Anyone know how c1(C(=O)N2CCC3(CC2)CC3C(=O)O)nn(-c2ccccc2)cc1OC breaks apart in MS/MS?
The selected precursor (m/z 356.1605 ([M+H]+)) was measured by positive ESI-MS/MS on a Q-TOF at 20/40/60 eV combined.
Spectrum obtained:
strong (>30%): 356.161 201.067
medium (5-30%): 338.150 104.050
weak (<5%): 218.093 186.043 77.040
CCS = 187.8
